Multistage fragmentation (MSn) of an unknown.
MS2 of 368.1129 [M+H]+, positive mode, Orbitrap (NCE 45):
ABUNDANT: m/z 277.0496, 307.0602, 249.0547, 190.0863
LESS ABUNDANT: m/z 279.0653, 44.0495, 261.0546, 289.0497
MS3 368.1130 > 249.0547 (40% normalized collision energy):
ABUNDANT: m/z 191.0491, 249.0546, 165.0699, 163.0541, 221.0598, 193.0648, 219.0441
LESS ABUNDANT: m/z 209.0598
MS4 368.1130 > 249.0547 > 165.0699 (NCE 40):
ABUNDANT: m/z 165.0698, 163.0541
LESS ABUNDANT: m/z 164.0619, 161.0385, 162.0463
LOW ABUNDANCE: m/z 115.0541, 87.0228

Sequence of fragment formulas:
C20H18NO6+ -(C4H9NO3)-> C16H9O3+
Formula: C20H17NO6
Smiles: CN1CCc2cc3c(cc2C1C1OC(=O)c2c1ccc1c2OCO1)OCO3
Name: bicuculline
Reported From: Fumaria parviflora, Fumaria vaillantii, Corydalis sibirica and 44 more
